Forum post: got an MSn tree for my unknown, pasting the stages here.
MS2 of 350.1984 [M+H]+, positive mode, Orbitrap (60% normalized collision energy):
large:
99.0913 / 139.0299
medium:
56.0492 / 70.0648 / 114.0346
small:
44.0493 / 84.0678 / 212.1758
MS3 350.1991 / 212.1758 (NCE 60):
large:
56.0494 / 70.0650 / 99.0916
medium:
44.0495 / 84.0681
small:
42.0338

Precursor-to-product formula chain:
C17H25FN5O2+, minus C6H3FN2O gives C11H22N3O+
- Give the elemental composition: C17H24FN5O2
- Tentative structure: O=C(CN1CCN(C(=O)Nc2ccc(F)cn2)CC1)N1CCCCC1
